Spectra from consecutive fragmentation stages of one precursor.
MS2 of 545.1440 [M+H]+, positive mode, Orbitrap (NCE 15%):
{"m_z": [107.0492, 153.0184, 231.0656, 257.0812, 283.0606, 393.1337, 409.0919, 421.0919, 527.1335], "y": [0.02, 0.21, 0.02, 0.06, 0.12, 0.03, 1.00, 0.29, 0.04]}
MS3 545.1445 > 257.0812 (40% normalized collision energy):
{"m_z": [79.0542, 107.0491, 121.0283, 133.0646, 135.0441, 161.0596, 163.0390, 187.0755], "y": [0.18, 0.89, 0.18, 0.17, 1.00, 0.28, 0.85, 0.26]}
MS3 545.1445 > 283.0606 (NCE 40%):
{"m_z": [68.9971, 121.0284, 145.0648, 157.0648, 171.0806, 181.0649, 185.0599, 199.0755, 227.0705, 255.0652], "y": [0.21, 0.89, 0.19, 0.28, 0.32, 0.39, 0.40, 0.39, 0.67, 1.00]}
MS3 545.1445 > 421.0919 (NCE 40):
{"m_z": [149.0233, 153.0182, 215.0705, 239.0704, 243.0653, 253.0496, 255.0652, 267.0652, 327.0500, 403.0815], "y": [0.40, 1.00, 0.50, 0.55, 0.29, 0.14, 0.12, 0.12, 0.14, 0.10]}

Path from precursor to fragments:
C30H25O10+ -(C15H12O6)-> C15H13O4+
C30H25O10+ -(C14H14O5)-> C16H11O5+
C30H25O10+ -(C7H8O2)-> C23H17O8+
FORMULA	C30H24O10
CLASS	Phenylpropanoids and polyketides > Flavonoids > Biflavonoids and polyflavonoids
SMILES	O=C1c2c(O)cc(O)cc2OC(c2ccc(O)cc2)C1c1c(O)cc(O)c2c1OC(c1ccc(O)cc1)C(O)C2
